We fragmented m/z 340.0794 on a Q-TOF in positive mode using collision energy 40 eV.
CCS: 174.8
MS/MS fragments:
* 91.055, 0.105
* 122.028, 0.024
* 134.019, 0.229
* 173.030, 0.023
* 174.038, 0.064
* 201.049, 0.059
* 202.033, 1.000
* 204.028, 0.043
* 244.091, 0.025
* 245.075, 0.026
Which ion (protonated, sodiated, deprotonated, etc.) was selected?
[M+H]+
Formula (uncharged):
C14H17N3O3S2
Molecule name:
2-benzyl-N-(2-methanesulfonamidoethyl)-1,3-thiazole-4-carboxamide
Structure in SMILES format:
CS(=O)(=O)NCCNC(=O)c1csc(Cc2ccccc2)n1
